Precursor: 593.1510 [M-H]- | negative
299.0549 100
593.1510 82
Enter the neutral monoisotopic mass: 594.1585
Which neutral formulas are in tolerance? C27H30O15 (-0.3 ppm), C17H36ClF4N6O4PS2 (-3.2 ppm), C40H25ClF2O (+3.5 ppm); 454 CHNOPSFCl formulas within 5 ppm
Formula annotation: C27H30O15
Predicted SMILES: COc1cc(-c2cc(=O)c3c(O)cc(OC4OC(CO)C(O)C(O)C4OC4OCC(O)(CO)C4O)cc3o2)ccc1O
Identified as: 3'-Methoxyapiin
What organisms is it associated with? Apium graveolens
Which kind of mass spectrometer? Orbitrap ID-X
Energy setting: 20% (normalized)
